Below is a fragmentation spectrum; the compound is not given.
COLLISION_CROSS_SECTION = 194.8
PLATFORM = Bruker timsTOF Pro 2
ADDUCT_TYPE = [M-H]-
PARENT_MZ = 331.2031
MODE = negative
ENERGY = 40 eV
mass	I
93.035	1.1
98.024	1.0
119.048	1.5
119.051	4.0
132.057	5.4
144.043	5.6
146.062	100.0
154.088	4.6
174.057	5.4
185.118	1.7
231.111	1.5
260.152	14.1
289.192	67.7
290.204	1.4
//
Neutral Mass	332.2100
Precursor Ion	C19H27N2O3-
Fragments	289.192 C17H25N2O2-, 260.152 C15H20N2O2-, 146.062 C9H8NO-
Neutral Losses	C2H2O (ketene) to 289.192
Formula	C19H28N2O3
Rdbe	7
Groups	amide, benzene ring
Smiles	CCOc1ccc(C2CC2NC(=O)C(NC(C)=O)C(C)(C)C)cc1
